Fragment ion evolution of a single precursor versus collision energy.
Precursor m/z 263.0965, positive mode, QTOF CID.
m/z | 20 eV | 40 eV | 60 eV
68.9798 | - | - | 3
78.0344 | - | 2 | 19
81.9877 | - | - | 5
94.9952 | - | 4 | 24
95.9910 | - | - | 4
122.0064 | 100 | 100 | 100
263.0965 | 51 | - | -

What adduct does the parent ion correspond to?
[M+H]+
Label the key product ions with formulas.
122.0064 C6H4NS+; 94.9952 C5H3S+
Predicted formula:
C12H14N4OS
Enter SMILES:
CC(C)(C)c1nnc(NCc2cc(C#N)cs2)o1
